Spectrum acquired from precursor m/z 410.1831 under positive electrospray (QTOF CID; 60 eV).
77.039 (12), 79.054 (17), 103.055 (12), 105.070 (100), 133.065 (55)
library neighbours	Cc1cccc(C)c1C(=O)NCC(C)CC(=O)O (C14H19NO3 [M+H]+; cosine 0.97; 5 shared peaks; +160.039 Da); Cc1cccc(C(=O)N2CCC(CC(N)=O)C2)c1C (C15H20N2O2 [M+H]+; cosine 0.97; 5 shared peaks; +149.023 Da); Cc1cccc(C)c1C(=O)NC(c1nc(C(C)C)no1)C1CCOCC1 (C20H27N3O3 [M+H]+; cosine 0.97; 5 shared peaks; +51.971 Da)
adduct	[M+H]+
candidate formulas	C21H29ClFN3S (+0.9 ppm), C21H23N5O4 (+2.0 ppm), C23H27ClF3N (-6.3 ppm); 109 CHNOPSFCl formulas within 10 ppm
formula	C21H23N5O4
fragments	133.065 C9H9O+, 105.070 C8H9+, 103.055 C8H7+
smiles	Cc1cc(C)cc(C(=O)N2CCCC(c3nc(-c4cn(C)c(=O)[nH]c4=O)no3)C2)c1
